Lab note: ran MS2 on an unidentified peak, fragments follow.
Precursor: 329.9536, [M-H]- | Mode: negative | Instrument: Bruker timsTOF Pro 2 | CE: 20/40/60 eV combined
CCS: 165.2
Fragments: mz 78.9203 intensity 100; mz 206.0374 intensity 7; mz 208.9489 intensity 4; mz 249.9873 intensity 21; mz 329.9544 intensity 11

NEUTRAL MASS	330.9611
PRECURSOR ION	C12H10BrClNO3-
FRAGMENTS	249.9873 C11H9BrNO-, 206.0374 C11H9ClNO-, 78.9203 Br-
DIAGNOSTIC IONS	78.9203 = bromide
FORMULA	C12H11BrClNO3
RDBE	7
GROUPS	carboxylic acid; amide; benzene ring; aryl chloride; aryl bromide
SMILES	O=C(O)CN(C(=O)c1cc(Cl)cc(Br)c1)C1CC1
NAME	2-[1-(3-bromo-5-chlorophenyl)-N-cyclopropylformamido]acetic acid
